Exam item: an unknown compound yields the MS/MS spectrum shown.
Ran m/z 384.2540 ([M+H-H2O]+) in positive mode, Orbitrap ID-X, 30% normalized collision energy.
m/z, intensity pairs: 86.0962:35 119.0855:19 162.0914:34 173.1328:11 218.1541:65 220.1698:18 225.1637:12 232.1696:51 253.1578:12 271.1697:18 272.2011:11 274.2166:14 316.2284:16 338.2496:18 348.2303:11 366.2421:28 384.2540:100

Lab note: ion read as [M+H-H2O]+, so M = 384.2540 + 17.0033 = 401.2573 Da.
Tolerance 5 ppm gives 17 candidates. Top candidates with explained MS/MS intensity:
C17H35N7O2S 0.0 ppm, 83%
C24H35NO4 +1.7 ppm, 97%
C18H36N5O3P +4.3 ppm, 87%
Checked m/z 338.2496 again - fits C23H32NO+ under C24H35NO4, nothing fits under C18H36N5O3P.
Chosen: C24H35NO4. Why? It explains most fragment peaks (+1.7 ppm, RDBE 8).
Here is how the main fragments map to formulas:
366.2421 C24H32NO2+, loss of water (H2O)
338.2496 C23H32NO+, loss of formic acid (or H2O + CO) (CH2O2)
316.2284 C20H30NO2+, loss of C4H4O
271.1697 C18H23O2+, loss of C6H11NO
86.0962 C5H12N+, loss of C19H22O3
Proposed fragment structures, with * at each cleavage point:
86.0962 *NC(*)CC(C)C
Formula C24H35NO4 - structure C123OC(=O)C=CCC(O)CCC(C)=CC1C=C(C)C(C)C2C(CC(C)C)NC3=O.
Molecule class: Isoindolines
